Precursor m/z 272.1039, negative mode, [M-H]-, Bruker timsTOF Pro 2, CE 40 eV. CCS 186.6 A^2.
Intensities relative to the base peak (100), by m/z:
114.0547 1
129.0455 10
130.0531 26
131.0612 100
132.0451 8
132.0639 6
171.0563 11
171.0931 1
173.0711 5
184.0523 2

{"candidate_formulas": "C14H15N3O3 (-0.6 ppm), C9H15F4N3O2 (+4.2 ppm), C11H22ClF2NS (-6.5 ppm); 24 CHNOPSFCl formulas within 10 ppm", "formula": "C14H15N3O3", "precursor_ion": "C14H14N3O3-", "fragments": "171.0563 C10H7N2O-; 131.0612 C8H7N2-; 129.0455 C8H5N2-", "smiles": "Cc1ccn2ncc(C(=O)N(CC(=O)O)C3CC3)c2c1", "name": "2-(N-cyclopropyl-1-{5-methylpyrazolo[1,5-a]pyridin-3-yl}formamido)acetic acid"}
